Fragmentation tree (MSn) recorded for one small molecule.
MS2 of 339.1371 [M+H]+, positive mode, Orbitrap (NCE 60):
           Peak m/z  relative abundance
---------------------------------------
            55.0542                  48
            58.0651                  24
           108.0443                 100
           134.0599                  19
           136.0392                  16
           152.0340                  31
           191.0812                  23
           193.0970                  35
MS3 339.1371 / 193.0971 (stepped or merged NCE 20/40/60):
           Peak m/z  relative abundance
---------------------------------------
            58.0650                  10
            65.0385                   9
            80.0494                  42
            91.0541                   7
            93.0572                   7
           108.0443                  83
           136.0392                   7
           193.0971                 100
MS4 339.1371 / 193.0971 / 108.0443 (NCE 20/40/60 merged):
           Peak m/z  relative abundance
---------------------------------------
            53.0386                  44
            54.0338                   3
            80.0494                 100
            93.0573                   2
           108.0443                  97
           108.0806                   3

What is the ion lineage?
C16H23N2O4S+, minus C6H10O2S gives C10H13N2O2+, minus C4H7NO gives C6H6NO+
formula	C16H22N2O4S
smiles	CN1CCOc2ccc(NS(=O)(=O)C3CCCCC3)cc2C1=O
